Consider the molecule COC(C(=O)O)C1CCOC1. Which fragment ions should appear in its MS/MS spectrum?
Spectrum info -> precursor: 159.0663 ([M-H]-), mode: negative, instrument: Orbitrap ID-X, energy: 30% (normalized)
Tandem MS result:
mz | RA (%) | annotation
:-: | :-: | :-:
97.030 | 72 | C5H5O2-
109.030 | 12 | C6H5O2-
129.056 | 10 | C6H9O3-
159.067 | 100 | C7H11O4-
